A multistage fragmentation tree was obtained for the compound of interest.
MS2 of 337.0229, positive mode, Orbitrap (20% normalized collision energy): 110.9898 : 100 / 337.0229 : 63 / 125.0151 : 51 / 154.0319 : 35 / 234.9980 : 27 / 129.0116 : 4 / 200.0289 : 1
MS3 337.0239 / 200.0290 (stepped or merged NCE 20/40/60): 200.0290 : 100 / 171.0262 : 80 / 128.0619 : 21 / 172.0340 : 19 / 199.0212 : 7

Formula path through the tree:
C15H14ClN2OS2+, minus C6H3NOS gives C9H11ClNS+
adduct	[M+H]+
formula	C15H13ClN2OS2
smiles	O=C(c1cccs1)N1CCN=C1SCc1ccccc1Cl
